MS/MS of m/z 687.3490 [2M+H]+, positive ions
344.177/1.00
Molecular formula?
C19H22FN3O2
Assign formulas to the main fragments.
344.177 C19H23FN3O2+
Total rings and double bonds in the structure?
10
MS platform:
Bruker timsTOF Pro 2
CE:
20 eV
CCS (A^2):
248.4
